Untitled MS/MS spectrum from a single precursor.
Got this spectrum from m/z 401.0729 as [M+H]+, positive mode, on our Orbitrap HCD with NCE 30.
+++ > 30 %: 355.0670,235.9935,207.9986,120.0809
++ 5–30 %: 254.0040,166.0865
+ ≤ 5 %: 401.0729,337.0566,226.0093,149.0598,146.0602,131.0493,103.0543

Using [M+H]+, the arithmetic 401.0729 - 1.0073 gives 400.0656 Da for M.
Of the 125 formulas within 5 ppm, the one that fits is C20H17ClN2O3S (+2.0 ppm, RDBE 13).
Fragment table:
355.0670 C19H16ClN2OS+, loss of formic acid (or H2O + CO) (CH2O2)
235.9935 C11H7ClNOS+, loss of C9H11NO2
207.9986 C10H7ClNS+, loss of C10H11NO3
166.0865 C9H12NO2+, loss of C11H6ClNOS
131.0493 C9H7O+, loss of C11H11ClN2O2S
120.0809 C8H10N+, loss of C12H8ClNO3S; phenylalanine immonium
It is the C20H17ClN2O3S compound drawn as c1cccc(CC(NC(=O)Cc2csc(-c3ccc(Cl)cc3)n2)C(=O)O)c1.
